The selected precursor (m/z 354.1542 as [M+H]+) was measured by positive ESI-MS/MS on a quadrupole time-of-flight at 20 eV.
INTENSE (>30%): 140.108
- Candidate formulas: C16H18F3N5O (+1.6 ppm), C13H25ClFN5OS (+4.8 ppm), C21H23NO2S (+5.6 ppm), C16H23F4NOS (+9.3 ppm); 57 CHNOPSFCl formulas within 10 ppm
- what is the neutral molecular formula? C16H18F3N5O
- Which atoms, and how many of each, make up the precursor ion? C16H19F3N5O+
- Interpreted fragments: 140.108 C8H14NO+
- Which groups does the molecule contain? tertiary amine; benzene ring; piperidine; trifluoromethyl
- 2D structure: FC(F)(F)c1ccc(-n2nnnc2CN2CCCC3COCC32)cc1
